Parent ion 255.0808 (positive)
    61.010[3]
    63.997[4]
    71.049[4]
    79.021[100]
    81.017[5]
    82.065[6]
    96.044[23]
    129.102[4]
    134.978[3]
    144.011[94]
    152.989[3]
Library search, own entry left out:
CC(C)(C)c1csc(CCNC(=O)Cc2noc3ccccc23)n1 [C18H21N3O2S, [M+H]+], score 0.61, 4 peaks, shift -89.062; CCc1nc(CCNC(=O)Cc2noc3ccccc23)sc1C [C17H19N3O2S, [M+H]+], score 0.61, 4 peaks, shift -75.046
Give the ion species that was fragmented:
[M+H-H2O]+
Based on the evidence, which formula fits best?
C11H16N2O4S
Major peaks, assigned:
152.989 C6H3NO2S+; 71.049 C4H7O+
Compound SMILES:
Cn1ccc(S(=O)(=O)N2CCC(C(=O)O)CC2)c1
Instrument:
Orbitrap ID-X
Which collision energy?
NCE 30%
